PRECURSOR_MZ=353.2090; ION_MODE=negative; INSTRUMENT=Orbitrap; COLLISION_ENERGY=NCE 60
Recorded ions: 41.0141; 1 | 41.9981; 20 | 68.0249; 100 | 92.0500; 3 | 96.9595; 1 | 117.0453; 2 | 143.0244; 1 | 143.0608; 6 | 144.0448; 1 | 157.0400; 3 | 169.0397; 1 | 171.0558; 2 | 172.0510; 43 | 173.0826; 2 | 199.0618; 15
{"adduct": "[M-H]-", "neutral_mass": "354.2168", "candidate_formulas": "C19H26N6O (-1.5 ppm), C14H26F4N6 (+2.2 ppm), C16H27FN6O2 (-4.7 ppm); 18 CHNOPSFCl formulas within 5 ppm", "formula": "C19H26N6O", "diagnostic_ions": "41.9981 = cyanate", "smiles": "O=C(Nc1cccc(Cn2cncn2)c1)N1CCCC(N2CCCC2)C1"}
